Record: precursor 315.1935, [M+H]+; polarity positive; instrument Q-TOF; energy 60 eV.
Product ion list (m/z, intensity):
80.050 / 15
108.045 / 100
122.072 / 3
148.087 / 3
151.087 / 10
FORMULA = C16H22N6O
NAME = 1-methyl-N-{2-[4-(pyrimidin-2-yl)piperazin-1-yl]ethyl}-1H-pyrrole-2-carboxamide
SMILES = Cn1cccc1C(=O)NCCN1CCN(c2ncccn2)CC1
